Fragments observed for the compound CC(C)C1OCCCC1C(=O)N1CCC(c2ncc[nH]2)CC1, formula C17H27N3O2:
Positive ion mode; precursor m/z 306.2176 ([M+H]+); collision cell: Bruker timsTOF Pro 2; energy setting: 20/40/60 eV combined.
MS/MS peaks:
67.0544 ... 8 <C5H7+>, 69.0449 ... 4 <C3H5N2+>, 71.0494 ... 10 <C4H7O+>, 81.0449 ... 3 <C4H5N2+>, 81.0701 ... 5 <C6H9+>,
82.0659 ... 7 <C5H8N+>, 107.0606 ... 6 <C6H7N2+>, 109.1015 ... 19 <C8H13+>, 119.0605 ... 4 <C7H7N2+>, 120.0681 ... 4 <C7H8N2+>,
127.1122 ... 9 <C8H15O+>, 135.0921 ... 27 <C8H11N2+>, 137.0966 ... 4 <C9H13O+>, 150.1029 ... 14 <C8H12N3+>, 152.1188 ... 96 <C8H14N3+>,
155.1069 ... 34 <C9H15O2+>, 178.0980 ... 19 <C9H12N3O+>, 234.1607 ... 30 <C13H20N3O+>, 288.2077 ... 11 <C17H26N3O+>, 306.2182 ... 100 <C17H28N3O2+>
CCS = 174.0
